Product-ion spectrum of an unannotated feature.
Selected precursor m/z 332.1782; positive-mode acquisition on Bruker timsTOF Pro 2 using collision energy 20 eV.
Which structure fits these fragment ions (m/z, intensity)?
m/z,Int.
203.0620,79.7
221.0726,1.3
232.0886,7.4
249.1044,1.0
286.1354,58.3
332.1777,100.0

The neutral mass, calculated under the [M+H]+ assumption, is 332.1782 - 1.0073 = 331.1709 Da.
Note: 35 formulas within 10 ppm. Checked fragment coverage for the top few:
C20H26ClNO +1.9 ppm, 100%
C10H21N9O4 -2.2 ppm, 100%
C19H26NO2P +2.4 ppm, 100%
C18H22FN3O2 +4.0 ppm, 100%
C21H21N3O +7.4 ppm, 100%
Coverage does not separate C18H22FN3O2 from C10H21N9O4; the formula is C18H22FN3O2 (+4.0 ppm, RDBE 9).
How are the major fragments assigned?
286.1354 C16H17FN3O+, loss of ethanol (C2H6O)
232.0886 C12H11FN3O+, loss of C6H12O
203.0620 C11H8FN2O+, loss of C7H15NO
Each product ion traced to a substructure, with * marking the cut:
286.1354 *C1CCN(C(=O)c2cc(C)n(-c3ccc(F)cc3)n2)CC1
203.0620 *C(=O)c1cc(C)n(-c2ccc(F)cc2)n1
Note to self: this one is CCOC1CCN(C(=O)c2cc(C)n(-c3ccc(F)cc3)n2)CC1, C18H22FN3O2.
